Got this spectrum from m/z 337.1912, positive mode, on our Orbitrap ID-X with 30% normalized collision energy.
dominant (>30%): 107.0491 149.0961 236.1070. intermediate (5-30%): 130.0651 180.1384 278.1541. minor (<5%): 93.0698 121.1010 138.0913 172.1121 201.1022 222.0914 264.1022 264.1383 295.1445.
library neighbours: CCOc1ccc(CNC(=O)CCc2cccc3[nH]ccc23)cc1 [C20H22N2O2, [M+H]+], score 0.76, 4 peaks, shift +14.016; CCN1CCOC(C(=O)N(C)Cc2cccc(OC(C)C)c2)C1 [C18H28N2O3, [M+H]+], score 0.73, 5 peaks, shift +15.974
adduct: [M+H]+
neutral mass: 336.1838
formula: C21H24N2O2
groups: amide, benzene ring, indole
smiles: CC(C)Oc1cccc(CN(C)C(=O)Cc2c[nH]c3ccccc23)c1
